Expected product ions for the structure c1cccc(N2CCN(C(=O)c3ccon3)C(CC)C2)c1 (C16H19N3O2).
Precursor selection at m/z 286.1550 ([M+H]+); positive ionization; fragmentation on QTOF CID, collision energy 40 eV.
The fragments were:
70.029 (77)[C3H4NO+] 95.025 (223)[C4H3N2O+] 96.009 (999)[C4H2NO2+] 106.066 (369)[C7H8N+] 118.066 (81)[C8H8N+] 120.081 (63)[C8H10N+] 132.081 (37)[C9H10N+] 139.051 (946)[C6H7N2O2+] 146.061 (22)[C9H8NO+] 148.113 (167)[C10H14N+] 215.083 (55)[C12H11N2O2+]
CCS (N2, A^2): 167.2
